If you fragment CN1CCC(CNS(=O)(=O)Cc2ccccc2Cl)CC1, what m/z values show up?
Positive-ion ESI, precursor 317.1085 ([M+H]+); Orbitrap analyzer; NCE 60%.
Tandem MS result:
83.0725   4
96.0804   4
98.0960   6
99.1039   3
110.0960   8
112.1116   14
125.0148   100
